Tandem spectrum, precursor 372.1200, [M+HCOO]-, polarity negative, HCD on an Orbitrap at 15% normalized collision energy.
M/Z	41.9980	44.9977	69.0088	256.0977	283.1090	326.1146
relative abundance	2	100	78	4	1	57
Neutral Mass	327.1219
Fragments	326.1146 C17H16N3O4-; 256.0977 C15H14NO3-; 69.0088 C2HN2O-
Neutral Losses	CH2O2 (formic acid from the adduct) to 326.1146
Formula	C17H17N3O4
Smiles	O=C(Cc1coc2ccccc12)NC1(c2ncon2)CCOCC1
